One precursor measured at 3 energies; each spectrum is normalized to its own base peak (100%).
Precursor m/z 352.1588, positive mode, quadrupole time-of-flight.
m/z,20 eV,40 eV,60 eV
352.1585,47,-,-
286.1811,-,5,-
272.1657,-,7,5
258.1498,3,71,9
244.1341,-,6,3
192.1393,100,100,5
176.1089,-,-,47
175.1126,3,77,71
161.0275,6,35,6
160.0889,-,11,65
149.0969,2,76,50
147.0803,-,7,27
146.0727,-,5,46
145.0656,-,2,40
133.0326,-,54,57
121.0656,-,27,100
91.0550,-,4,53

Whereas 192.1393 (C12H18NO+) is the most intense fragment under gentle conditions, 121.0656 (C8H9O+) prevails under harsh ones.
{"adduct": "[M+H]+", "fragments": "258.1498 C16H20NO2+, 192.1393 C12H18NO+, 176.1089 C8H18NOS+, 175.1126 C12H15O+, 161.0275 C6H9O3S+, 160.0889 C11H12O+, 149.0969 C10H13O+, 147.0803 C10H11O+", "formula": "C18H25NO4S", "smiles": "COc1ccc2c(c1)CC(C)N(C(=O)CC1CCS(=O)(=O)C1)C2C"}
